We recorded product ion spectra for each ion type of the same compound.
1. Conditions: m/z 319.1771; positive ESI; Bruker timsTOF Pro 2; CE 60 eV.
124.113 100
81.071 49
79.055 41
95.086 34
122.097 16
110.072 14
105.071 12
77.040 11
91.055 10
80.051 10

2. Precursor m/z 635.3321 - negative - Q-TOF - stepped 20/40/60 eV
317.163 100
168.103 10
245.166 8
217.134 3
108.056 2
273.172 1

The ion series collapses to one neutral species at 318.1698 from 319.1771 as [M+H]+, 318.1697 from 635.3321 as [2M-H]-.
Formula: C16H22N4O3
Fragments: from the [2M-H]- precursor, 317.163 C16H21N4O3-; 168.103 C9H14NO2-
Smiles: c1(C2CC2)cn(CC(=O)N2C(C(=O)O)CC3CCCCC32)nn1
